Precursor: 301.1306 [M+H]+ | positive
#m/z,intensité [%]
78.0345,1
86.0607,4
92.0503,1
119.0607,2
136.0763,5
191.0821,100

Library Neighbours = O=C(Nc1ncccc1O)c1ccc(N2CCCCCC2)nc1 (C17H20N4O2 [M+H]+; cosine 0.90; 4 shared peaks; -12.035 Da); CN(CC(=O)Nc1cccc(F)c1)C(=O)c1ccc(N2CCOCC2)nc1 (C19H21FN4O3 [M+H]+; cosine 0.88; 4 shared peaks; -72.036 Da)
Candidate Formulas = C12H17FN4O4 (-0.2 ppm), C8H22ClN6O2P (+1.0 ppm), C12H25FO3S2 (+1.4 ppm), C15H16N4O3 (+3.6 ppm), C13H26Cl2O3 (-8.6 ppm); 37 CHNOPSFCl formulas within 10 ppm
Formula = C15H16N4O3
Smiles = O=C(Nc1ncccc1O)c1ccc(N2CCOCC2)nc1
Instrument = Bruker timsTOF Pro 2
Collision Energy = 40 eV
Ccs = 174.7
